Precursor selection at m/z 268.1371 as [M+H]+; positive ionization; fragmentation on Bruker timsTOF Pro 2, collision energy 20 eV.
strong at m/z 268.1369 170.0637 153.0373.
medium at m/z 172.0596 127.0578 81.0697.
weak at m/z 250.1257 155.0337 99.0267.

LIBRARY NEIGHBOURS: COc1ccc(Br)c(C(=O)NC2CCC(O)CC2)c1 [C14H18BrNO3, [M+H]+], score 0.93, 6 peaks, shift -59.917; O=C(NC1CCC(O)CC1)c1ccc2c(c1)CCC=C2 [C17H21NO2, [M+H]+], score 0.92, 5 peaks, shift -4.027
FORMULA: C14H21NO2S
FRAGMENTS: 250.1257 C14H20NOS+, 170.0637 C8H12NOS+, 153.0373 C8H9OS+, 127.0578 C7H11S+, 81.0697 C6H9+
SMILES: CCc1sc(C(=O)NC2CCC(O)CC2)cc1C
